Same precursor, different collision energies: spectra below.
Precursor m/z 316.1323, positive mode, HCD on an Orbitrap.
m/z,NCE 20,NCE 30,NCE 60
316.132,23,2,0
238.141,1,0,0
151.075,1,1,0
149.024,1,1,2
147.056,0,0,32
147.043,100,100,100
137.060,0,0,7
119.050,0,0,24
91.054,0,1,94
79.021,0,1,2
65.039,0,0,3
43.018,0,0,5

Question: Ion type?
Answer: [M+H]+
Question: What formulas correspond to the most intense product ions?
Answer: 119.050 C8H7O+; 91.054 C7H7+
Question: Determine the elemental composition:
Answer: C21H17NO2
Question: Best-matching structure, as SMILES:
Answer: CC(=O)c1ccc(C(=O)Nc2ccccc2-c2ccccc2)cc1
